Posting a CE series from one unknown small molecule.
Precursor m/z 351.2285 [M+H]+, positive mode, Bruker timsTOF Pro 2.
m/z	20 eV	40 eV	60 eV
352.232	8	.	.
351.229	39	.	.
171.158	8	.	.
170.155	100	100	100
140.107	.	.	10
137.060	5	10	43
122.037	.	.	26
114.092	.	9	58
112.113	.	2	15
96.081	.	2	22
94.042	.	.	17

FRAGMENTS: 170.155 C10H20NO+, 140.107 C8H14NO+, 137.060 C8H9O2+, 122.037 C7H6O2+, 114.092 C6H12NO+, 112.113 C7H14N+, 96.081 C6H10N+, 94.042 C6H6O+
FORMULA: C19H30N2O4
SMILES: COc1ccc(CNC(=O)C(C(C)C)N2CC(C)OC(C)C2)cc1O
